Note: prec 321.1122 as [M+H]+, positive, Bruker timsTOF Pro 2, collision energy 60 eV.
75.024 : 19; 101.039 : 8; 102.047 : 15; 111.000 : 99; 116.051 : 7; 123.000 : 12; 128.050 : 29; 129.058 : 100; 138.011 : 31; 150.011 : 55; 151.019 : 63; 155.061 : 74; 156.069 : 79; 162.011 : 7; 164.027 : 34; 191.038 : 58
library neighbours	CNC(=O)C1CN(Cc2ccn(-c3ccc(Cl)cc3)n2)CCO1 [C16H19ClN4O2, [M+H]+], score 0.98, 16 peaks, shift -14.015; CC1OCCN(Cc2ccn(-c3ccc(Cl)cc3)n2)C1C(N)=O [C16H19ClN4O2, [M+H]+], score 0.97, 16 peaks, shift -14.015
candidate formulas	C15H17ClN4O2 (+2.9 ppm), C13H13FN6O3 (+5.0 ppm), C12H21ClN4O2S (-7.7 ppm); 69 CHNOPSFCl formulas within 10 ppm
formula	C15H17ClN4O2
fragments	156.069 C10H8N2+, 155.061 C10H7N2+, 111.000 C6H4Cl+
groups	amide; tertiary amine; benzene ring; morpholine; pyrazole; aryl chloride
smiles	NC(=O)C1CN(Cc2ccn(-c3ccc(Cl)cc3)n2)CCO1
